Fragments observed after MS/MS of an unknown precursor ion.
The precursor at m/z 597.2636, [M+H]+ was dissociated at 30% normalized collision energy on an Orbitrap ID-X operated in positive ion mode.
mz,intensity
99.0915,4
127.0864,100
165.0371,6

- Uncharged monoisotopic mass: 596.2570
- Elemental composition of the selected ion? C33H37N6O3S+
- Assign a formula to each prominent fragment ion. 165.0371 C9H9OS+; 127.0864 C6H11N2O+; 99.0915 C5H11N2+
- Give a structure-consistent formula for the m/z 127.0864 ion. C6H11N2O+
- To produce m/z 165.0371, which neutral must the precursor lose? C24H28N6O2
- Neutral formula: C33H36N6O3S
- Compute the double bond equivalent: 19
- What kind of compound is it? Benzene and substituted derivatives / Anilides
- Which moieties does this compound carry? amide, lactam, tertiary amine, aniline nitrogen, benzene ring, piperazine, thiophene
- Write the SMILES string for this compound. Cc1c(NC(=O)c2cc3c(s2)CCCC3)cccc1-c1cn(C)c(=O)c(Nc2ccc(C3C(=O)N(C)CCN3C)cc2)n1
